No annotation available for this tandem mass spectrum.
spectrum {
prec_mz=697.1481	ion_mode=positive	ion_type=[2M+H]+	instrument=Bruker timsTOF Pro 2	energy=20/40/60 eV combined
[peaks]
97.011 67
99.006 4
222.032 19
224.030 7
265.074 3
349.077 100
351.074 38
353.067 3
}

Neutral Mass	348.0699
Formula	C17H17ClN2O2S
Rdbe	10
Smiles	CN(Cc1ccsc1)C(=O)c1ccc(Cl)c(N2CCCC2=O)c1
